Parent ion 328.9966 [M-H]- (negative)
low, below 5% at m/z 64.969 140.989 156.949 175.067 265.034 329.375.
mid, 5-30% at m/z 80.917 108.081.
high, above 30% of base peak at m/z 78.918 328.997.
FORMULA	C12H15BrN2O2S
FRAGMENTS	108.081 C7H10N-, 78.918 Br-
SMILES	O=S(=O)(NC1CC2CCC1C2)c1cncc(Br)c1
NAME	N-{bicyclo[2.2.1]heptan-2-yl}-5-bromopyridine-3-sulfonamide
INSTRUMENT	Bruker timsTOF Pro 2
COLLISION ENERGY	40 eV
CCS	174.5
